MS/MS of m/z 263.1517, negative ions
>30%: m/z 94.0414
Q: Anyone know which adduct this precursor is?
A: [M-H]-
Q: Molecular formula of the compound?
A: C13H20N4O2
Q: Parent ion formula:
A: C13H19N4O2-
Q: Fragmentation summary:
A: 94.0414 C4H4N3-
Q: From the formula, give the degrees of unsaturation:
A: 6
Q: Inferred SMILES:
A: CC(C)CC1COCCN1C(=O)Nc1ccnnc1
Q: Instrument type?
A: Bruker timsTOF Pro 2
Q: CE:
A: 60 eV
Q: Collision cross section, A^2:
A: 165.6
